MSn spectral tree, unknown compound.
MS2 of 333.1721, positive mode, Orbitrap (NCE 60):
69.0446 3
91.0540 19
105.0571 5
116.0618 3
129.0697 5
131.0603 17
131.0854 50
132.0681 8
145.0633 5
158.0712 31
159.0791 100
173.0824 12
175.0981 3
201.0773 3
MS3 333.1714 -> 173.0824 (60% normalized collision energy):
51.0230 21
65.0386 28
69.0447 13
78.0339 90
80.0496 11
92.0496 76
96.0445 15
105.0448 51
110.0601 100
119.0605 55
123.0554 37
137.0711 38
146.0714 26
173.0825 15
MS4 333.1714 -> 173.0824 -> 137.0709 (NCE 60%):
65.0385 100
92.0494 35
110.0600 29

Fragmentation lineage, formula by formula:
C20H21N4O+ -(C11H12O)-> C9H9N4+
Precursor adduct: [M+H]+. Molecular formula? C20H20N4O. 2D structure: c1(-n2ccnc2)ccc(CNC(=O)C2(c3ccccc3C)CC2)cn1.
